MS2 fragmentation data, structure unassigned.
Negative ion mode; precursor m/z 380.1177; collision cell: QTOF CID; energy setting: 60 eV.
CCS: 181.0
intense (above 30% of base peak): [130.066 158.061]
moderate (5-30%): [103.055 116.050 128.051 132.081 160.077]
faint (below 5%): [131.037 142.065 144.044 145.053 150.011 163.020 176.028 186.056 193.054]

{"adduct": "[M-H]-", "formula": "C21H20ClN3O2", "smiles": "c1cc2c(CCNC(=O)C3CC(=O)N(C)c4ccccc43)c[nH]c2cc1Cl", "name": "N-[2-(6-chloro-1H-indol-3-yl)ethyl]-1-methyl-2-oxo-1,2,3,4-tetrahydroquinoline-4-carboxamide"}
